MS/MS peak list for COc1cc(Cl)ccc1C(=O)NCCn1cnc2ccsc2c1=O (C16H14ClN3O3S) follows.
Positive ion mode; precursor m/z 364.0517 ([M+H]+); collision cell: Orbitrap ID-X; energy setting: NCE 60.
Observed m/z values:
125.9863 : 55
129.0098 : 34
139.0055 : 39
141.0098 : 113
168.0208 : 240
169.0047 : 999
197.0235 : 59
212.0470 : 171
